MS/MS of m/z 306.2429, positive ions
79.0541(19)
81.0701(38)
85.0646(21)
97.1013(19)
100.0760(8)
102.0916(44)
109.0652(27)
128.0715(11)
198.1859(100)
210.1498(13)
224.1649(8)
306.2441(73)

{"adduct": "[M+H-H2O]+", "candidate_formulas": "C19H33NO3 (+0.4 ppm), C17H35F2NS (+1.1 ppm), C13H34N5O2P (+3.6 ppm), C15H29N7O (+8.8 ppm); 10 CHNOPSFCl formulas within 10 ppm", "formula": "C19H33NO3", "smiles": "CC1CCC(N(CC2CCCO2)C(=O)CC2(O)CCCC2)CC1", "instrument": "Bruker timsTOF Pro 2", "collision_energy": "20/40/60 eV combined", "ccs": "179.1"}
